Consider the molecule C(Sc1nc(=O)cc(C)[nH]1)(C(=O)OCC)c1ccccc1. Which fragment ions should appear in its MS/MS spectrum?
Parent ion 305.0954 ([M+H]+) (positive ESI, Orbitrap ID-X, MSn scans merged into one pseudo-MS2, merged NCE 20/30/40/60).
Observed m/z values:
(51.0229,15)
(65.0385,21)
(77.0385,22) "C6H5+"
(79.0541,100) "C6H7+"
(91.0541,46) "C7H7+"
(95.0490,40)
(104.0493,25)
(105.0446,11)
(107.0489,57) "C7H7O+"
(135.0439,45) "C8H7O2+"
(135.0803,27) "C9H11O+"
(163.0752,70) "C10H11O2+"
(172.0756,40)
(231.0587,15) "C12H11N2OS+"
(259.0535,12) "C13H11N2O2S+"
(305.0957,15) "C15H17N2O3S+"
